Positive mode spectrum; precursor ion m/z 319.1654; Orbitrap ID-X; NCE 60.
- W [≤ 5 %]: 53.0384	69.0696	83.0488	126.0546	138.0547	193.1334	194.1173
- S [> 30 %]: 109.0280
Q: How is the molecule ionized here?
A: [M+H]+
Q: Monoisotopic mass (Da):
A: 318.1580
Q: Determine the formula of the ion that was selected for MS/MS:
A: C17H23N2O4+
Q: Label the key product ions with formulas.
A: 109.0280 C6H5O2+, 53.0384 C4H5+
Q: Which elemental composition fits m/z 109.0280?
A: C6H5O2+
Q: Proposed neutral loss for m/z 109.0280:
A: C11H18N2O2
Q: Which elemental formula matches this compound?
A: C17H22N2O4
Q: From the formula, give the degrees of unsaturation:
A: 8
Q: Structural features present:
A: amide; furan
Q: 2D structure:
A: Cc1ccc(C(=O)NCC(C)(C)CNC(=O)c2ccc(C)o2)o1
Q: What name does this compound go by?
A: N-{2,2-dimethyl-3-[(5-methyl-2-furoyl)amino]propyl}-5-methyl-2-furamide
